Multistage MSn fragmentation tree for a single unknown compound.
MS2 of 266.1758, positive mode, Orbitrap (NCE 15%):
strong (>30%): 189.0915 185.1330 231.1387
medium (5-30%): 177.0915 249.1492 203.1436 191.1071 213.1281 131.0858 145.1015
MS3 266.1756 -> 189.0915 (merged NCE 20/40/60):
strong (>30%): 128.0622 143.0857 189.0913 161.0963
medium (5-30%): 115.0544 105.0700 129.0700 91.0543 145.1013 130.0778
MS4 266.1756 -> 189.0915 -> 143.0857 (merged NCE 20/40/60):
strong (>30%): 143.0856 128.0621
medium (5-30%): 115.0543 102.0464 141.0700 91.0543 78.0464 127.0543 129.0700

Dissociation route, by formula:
C15H24NO3+ -(C3H11NO)-> C12H13O2+ -(CH2O2)-> C11H11+
Adduct	[M+NH4]+
Formula	C15H20O3
Class	Lipids and lipid-like molecules > Prenol lipids > Terpene lactones
Name	Arteannuin B
Smiles	C=C1C(=O)OC23C1CCC(C)C2CCC1(C)OC13
